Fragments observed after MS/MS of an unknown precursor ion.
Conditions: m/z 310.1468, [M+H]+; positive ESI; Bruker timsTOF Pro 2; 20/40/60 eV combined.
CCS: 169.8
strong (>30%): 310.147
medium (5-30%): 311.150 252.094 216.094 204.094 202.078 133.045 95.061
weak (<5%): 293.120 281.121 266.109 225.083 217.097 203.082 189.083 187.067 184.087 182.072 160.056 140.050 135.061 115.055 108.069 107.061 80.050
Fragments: 216.094 C12H11FN3+, 202.078 C11H9FN3+, 95.061 C5H7N2+
Formula: C17H16FN5
Rdbe: 12
Groups: aniline nitrogen, benzene ring, pyrimidine, aryl fluoride
Smiles: Cc1cc(CNc2ncc(C)c(-c3ccccc3F)n2)ncn1
Name: 4-(2-fluorophenyl)-5-methyl-N-[(6-methylpyrimidin-4-yl)methyl]pyrimidin-2-amine
